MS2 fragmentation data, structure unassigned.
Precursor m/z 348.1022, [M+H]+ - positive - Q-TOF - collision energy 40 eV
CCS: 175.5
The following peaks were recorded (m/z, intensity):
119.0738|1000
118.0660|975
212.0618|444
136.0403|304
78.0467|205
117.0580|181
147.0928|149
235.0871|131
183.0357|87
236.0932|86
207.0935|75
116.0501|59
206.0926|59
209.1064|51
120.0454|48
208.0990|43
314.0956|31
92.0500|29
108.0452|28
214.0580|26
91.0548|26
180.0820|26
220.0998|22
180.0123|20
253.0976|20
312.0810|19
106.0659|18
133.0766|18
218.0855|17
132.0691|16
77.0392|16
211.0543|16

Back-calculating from [M+H]+, 348.1022 - 1.0073 yields a neutral mass of 347.0949 Da.
Formula: C16H17N3O4S, +2.7 ppm, RDBE 10 (one of 87 candidates at 10 ppm).
What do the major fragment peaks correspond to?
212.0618 C9H12N2O2S+, loss of C7H6NO2
136.0403 C7H6NO2+, loss of C9H12N2O2S
119.0738 C8H9N+, loss of C8H9N2O4S
118.0660 C8H8N+, loss of C8H10N2O4S
78.0467 C6H6+, loss of C10H12N3O4S
Hence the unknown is CNS(=O)(=O)c1ccc2c(c1)N(Cc1ccccc1[N+](=O)[O-])CC2, corresponding to C16H17N3O4S.
